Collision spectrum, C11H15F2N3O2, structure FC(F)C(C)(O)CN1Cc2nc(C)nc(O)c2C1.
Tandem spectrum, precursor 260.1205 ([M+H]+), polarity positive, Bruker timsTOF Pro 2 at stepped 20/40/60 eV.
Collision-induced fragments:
mass=107.0608;height=225,mass=109.0763;height=165,mass=125.0714;height=159,mass=137.0711;height=103,mass=138.0788;height=99,mass=164.0821;height=58,mass=178.0979;height=128,mass=202.0680;height=86,mass=220.1083;height=75,mass=242.1108;height=90,mass=260.1211;height=1000
